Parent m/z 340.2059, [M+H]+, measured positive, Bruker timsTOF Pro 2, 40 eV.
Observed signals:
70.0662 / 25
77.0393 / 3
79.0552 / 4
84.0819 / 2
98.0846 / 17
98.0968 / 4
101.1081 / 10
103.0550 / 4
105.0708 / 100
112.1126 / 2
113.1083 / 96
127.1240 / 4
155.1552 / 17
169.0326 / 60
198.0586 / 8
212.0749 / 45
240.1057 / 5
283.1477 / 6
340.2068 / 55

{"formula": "C17H29N3O2S", "smiles": "CCc1ccccc1S(=O)(=O)NC(C)CCN1CCN(C)CC1"}
